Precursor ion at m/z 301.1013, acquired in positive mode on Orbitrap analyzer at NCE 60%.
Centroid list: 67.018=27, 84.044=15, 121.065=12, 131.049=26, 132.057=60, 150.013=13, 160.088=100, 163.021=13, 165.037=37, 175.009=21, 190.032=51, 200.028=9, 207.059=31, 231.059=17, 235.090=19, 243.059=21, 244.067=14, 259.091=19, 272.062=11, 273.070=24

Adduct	[M+H]+
Formula	C16H16N2O2S
Neutral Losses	C2H4 (ethylene) to 273.070
Groups	benzene ring; thiazole; pyrimidine
Smiles	CCOc1ccc(-c2c(C)sc3nc(=O)cc(C)n23)cc1
